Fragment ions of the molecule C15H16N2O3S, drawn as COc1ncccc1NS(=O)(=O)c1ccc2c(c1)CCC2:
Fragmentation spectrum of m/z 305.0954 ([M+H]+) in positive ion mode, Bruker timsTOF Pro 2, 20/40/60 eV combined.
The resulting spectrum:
m/z (Th)  I(rel)    ion
-----------------------------
305.0961  100       C15H17N2O3S+
124.0635  47        C6H8N2O+
123.0558  34        C6H7N2O+
117.0703  5         C9H9+
115.0546  3         C9H7+
109.0401  3         C5H5N2O+
107.0370  35        C6H5NO+
106.0529  3         C6H6N2+
105.0450  2         C6H5N2+
95.0609   26        C5H7N2+
93.0451   8         C5H5N2+
81.0453   4         C4H5N2+
79.0421   46        C5H5N+
78.0342   3         C5H4N+
CCS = 173.7
